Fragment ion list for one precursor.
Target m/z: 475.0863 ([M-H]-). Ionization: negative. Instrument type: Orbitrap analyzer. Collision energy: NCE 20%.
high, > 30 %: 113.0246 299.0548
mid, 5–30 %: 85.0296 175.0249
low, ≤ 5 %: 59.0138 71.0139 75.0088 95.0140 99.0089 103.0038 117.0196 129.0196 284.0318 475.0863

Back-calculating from [M-H]-, 475.0863 + 1.0073 yields a neutral mass of 476.0936 Da.
Of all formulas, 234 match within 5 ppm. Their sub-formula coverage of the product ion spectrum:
C19H20N6O5S2 -0.2 ppm, 100%
C12H22Cl2N8O8 -0.4 ppm, 100%
C22H20O12 -4.0 ppm, 100%
Rather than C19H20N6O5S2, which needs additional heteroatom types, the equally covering C22H20O12 is selected (-4.0 ppm, RDBE 13).
Fragment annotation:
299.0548 C16H11O6-, loss of an anhydro-hexuronic acid (C6H8O6)
175.0249 C6H7O6-, loss of C16H12O6; glucuronate minus water
113.0246 C5H5O3-, loss of C17H14O9; hexuronic-acid or hexose ring fragment
99.0089 C4H3O3-, loss of C18H16O9
95.0140 C5H3O2-, loss of C17H16O10
85.0296 C4H5O2-, loss of C18H14O10
59.0138 C2H3O2-, loss of C20H16O10; acetate or sugar cross-ring ion
Chemical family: Phenylpropanoids and polyketides > Flavonoids > Flavonoid glycosides
These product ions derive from Oc1c(OC)c(OC2OC(C(=O)O)C(O)C(O)C2O)cc2oc(-c3ccccc3O)cc(=O)c12, molecular formula C22H20O12.
